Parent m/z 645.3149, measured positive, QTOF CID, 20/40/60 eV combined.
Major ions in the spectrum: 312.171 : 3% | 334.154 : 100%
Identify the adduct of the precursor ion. [2M+Na]+. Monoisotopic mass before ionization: 311.1634. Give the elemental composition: C18H21N3O2. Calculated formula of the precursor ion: C36H42N6NaO4+.
